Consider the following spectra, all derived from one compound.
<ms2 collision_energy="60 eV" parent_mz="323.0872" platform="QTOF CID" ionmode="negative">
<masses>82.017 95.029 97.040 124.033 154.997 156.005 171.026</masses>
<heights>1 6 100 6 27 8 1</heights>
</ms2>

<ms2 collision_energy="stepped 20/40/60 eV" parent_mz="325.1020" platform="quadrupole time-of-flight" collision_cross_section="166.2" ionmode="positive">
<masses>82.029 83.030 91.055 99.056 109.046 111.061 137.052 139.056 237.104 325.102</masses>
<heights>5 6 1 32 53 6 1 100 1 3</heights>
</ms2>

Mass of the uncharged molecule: 324.0945 from 323.0872 as [M-H]-; 324.0947 from 325.1020 as [M+H]+.
FORMULA: C15H17FN2O3S
FRAGMENTS: from the [M-H]- precursor, 156.005 C7H5FOS-; 154.997 C7H4FOS-; 124.033 C7H5FO-; 97.040 C4H5N2O-
SMILES: COc1ccc(F)cc1CSC(C)C(=O)Nc1cc(C)no1
